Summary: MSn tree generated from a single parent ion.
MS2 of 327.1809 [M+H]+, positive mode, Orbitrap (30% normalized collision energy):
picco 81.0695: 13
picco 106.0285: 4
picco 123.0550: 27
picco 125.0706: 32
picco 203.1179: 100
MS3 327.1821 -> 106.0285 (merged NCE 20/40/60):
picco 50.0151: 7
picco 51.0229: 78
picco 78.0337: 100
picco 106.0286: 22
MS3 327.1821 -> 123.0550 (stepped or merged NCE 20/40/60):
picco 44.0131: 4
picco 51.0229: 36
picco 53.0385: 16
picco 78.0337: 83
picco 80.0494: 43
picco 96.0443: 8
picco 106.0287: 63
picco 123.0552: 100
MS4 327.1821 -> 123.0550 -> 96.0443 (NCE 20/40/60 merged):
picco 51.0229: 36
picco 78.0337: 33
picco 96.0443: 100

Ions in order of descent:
C18H23N4O2+ -(C12H19N3O)-> C6H4NO+
C18H23N4O2+ -(C12H16N2O)-> C6H7N2O+ -(CHN)-> C5H6NO+
Which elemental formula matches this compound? C18H22N4O2
Which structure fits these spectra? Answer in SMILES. Cc1cc(C)nc(OC2CCC(NC(=O)c3cccnc3)CC2)n1
